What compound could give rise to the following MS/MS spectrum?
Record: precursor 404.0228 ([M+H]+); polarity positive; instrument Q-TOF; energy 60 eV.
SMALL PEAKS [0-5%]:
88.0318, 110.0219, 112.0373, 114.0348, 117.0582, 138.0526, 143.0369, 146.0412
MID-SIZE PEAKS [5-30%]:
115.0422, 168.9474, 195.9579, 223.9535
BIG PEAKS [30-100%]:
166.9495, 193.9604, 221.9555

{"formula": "C15H13BrF3N3O2", "rdbe": "9", "smiles": "O=C(NC1CCN(CC(F)(F)F)C1=O)c1[nH]c2ccccc2c1Br"}
